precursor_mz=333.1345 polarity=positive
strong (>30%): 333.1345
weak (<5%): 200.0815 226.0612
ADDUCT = [M+H]+
CANDIDATE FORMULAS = C19H16N4O2 (-0.3 ppm), C8H19ClF2N8O2 (-4.6 ppm), C13H27Cl2FN2S (+4.9 ppm); 34 CHNOPSFCl formulas within 5 ppm
FORMULA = C19H16N4O2
FRAGMENTS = 200.0815 C11H10N3O+
NAME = N-benzyl-1-methyl-4-oxo-1,4-dihydropyrido[1,2-a]pyrrolo[2,3-d]pyrimidine-2-carboxamide
SMILES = Cn1c(C(=O)NCc2ccccc2)cc2c(=O)n3ccccc3nc21
INSTRUMENT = Orbitrap ID-X
COLLISION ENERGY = 20% (normalized)
